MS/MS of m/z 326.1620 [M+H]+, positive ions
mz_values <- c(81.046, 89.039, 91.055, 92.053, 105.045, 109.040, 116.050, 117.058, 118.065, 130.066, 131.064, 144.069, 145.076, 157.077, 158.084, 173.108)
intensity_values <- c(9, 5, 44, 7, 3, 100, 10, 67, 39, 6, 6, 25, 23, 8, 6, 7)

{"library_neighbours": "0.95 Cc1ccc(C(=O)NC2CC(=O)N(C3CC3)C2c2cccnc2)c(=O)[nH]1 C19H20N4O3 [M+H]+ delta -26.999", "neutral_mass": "325.1539", "formula": "C17H19N5O2", "smiles": "Cn1cnc(C(=O)NC2CC(=O)N(C3CC3)C2c2cccnc2)c1", "instrument": "Bruker timsTOF Pro 2", "collision_energy": "60 eV", "ccs": "184.4"}
